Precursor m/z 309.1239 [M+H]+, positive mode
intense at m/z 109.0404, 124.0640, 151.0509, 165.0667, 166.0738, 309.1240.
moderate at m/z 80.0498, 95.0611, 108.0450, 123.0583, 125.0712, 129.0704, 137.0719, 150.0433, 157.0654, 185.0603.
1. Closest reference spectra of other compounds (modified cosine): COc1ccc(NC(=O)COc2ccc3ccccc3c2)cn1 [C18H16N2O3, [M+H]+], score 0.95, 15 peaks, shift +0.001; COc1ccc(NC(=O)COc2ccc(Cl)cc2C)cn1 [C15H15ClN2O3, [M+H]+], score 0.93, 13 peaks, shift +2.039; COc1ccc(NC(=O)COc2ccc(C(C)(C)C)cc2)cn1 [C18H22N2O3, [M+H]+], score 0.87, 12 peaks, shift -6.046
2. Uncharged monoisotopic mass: 308.1161
3. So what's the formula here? C18H16N2O3
4. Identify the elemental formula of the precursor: C18H17N2O3+
5. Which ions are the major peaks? 166.0738 C8H10N2O2+; 165.0667 C8H9N2O2+; 151.0509 C7H7N2O2+; 124.0640 C6H8N2O+; 109.0404 C5H5N2O+
6. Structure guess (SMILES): COc1ccc(NC(=O)COc2cccc3ccccc23)cn1
7. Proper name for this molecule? N-(6-methoxypyridin-3-yl)-2-(naphthalen-1-yloxy)acetamide
8. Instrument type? Bruker timsTOF Pro 2
9. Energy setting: 20/40/60 eV combined
10. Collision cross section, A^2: 175.3
